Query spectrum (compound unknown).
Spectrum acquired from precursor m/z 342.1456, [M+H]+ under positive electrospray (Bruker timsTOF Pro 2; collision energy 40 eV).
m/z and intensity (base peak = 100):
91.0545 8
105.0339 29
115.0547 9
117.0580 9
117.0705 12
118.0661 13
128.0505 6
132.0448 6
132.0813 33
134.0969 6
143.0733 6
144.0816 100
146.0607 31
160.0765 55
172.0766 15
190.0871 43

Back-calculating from [M+H]+, 342.1456 - 1.0073 yields a neutral mass of 341.1383 Da.
Formula: C18H19N3O4, +2.2 ppm, RDBE 11 (one of 55 candidates at 10 ppm).
Working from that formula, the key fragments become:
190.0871 C11H12NO2+, loss of C7H8N2O2
172.0766 C11H10NO+, loss of C7H10N2O3
160.0765 C10H10NO+, loss of C8H10N2O3
146.0607 C9H8NO+, loss of C9H12N2O3
144.0816 C10H10N+, loss of C8H10N2O4
132.0813 C9H10N+, loss of C9H10N2O4
105.0339 C7H5O+, loss of C11H15N3O3; benzoyl
Verdict: O=C(NCc1ccccc1[N+](=O)[O-])c1ccccc1N1CCOCC1 (formula C18H19N3O4).
